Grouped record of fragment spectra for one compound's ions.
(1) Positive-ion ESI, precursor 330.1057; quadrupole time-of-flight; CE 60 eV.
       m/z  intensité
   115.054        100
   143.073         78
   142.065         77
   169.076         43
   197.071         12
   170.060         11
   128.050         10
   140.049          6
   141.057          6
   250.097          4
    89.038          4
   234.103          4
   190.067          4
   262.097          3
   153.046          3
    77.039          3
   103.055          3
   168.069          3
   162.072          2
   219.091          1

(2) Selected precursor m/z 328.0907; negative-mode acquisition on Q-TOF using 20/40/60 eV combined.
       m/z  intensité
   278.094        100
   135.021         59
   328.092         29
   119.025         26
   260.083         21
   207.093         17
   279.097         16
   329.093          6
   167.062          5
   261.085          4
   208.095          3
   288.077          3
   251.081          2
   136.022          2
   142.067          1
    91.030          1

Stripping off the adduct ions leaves 329.0984 from 330.1057 as [M+H]+, 329.0980 from 328.0907 as [M-H]-.
Formula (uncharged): C17H13F2N3O2
Assigned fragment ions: from the [M-H]- precursor, 278.094 C16H12N3O2-, 260.083 C16H10N3O-, 135.021 C6H3N2O2-, 119.025 C6H3N2O-
Give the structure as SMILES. Cc1ccc2cc(C(=O)Nc3ncccc3OC(F)F)ccc2n1
